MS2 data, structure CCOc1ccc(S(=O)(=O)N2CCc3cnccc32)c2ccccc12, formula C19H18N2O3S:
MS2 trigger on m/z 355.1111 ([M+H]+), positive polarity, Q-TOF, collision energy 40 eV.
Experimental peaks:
92.050 = 3 = C6H6N+
93.058 = 50 = C6H7N+
115.055 = 7 = C9H7+
119.061 = 100 = C7H7N2+
120.068 = 50 = C7H8N2+
131.050 = 4
143.050 = 36 = C10H7O+
159.044 = 71
171.081 = 58 = C12H11O+
187.076 = 20
262.111 = 2
355.112 = 8 = C19H19N2O3S+
CCS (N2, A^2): 184.4
